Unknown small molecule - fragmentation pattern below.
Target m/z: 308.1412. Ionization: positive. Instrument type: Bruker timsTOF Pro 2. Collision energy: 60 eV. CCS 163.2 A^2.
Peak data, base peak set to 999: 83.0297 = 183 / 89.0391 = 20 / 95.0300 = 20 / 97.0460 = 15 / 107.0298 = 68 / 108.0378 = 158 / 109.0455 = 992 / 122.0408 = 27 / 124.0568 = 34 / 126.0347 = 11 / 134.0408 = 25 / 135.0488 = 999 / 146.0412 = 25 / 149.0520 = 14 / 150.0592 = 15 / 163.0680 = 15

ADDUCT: [M+H]+
FORMULA: C15H18FN3O3
SMILES: CCN(CC)C(=O)Cn1c(Cc2ccc(F)cc2)noc1=O
